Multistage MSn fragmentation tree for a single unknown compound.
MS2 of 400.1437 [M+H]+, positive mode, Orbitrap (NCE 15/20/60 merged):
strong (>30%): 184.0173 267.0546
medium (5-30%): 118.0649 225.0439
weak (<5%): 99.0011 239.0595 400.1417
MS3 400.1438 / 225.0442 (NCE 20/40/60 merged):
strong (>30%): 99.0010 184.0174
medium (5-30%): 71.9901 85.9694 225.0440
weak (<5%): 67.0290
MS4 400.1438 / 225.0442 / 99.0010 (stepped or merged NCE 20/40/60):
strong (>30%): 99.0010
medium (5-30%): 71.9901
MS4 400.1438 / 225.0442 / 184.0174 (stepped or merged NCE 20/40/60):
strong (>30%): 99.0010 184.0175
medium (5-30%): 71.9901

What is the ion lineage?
C19H22N5O3S+, minus C11H13NO gives C8H9N4O2S+, minus C2H3N gives C6H6N3O2S+
formula: C19H21N5O3S
smiles: Cn1c(=O)c2nc(SCC(=O)N3CCCc4ccccc43)n(C)c2n(C)c1=O
